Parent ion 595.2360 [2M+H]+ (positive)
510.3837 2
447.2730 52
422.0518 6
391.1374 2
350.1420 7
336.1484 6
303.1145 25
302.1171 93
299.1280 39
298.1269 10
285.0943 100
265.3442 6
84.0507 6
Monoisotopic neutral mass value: 297.1147. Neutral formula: C13H19N3O3S. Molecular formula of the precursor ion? C26H39N6O6S2+. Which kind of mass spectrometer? Bruker timsTOF Pro 2. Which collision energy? 40 eV. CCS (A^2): 234.4.
